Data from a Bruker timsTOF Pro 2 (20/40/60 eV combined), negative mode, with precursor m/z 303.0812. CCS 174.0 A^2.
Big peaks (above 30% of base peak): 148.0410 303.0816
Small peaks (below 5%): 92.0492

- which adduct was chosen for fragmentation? [M-H]-
- Calculate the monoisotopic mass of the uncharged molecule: 304.0882
- Formula: C15H16N2O3S
- Structural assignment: Cc1cccc(O)c1NC(=O)c1csc(C2CCCO2)n1
